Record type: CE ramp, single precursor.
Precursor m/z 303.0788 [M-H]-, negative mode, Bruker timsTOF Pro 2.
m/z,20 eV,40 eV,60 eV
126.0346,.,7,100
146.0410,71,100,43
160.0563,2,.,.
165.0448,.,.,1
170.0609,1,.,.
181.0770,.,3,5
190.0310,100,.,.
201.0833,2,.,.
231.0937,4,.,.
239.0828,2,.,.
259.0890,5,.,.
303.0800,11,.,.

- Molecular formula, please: C15H13FN2O4
- Proposed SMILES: O=C(O)C1COCCN1C(=O)c1cc(F)cc2cccnc12
- Substance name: 4-(6-fluoroquinoline-8-carbonyl)morpholine-3-carboxylic acid
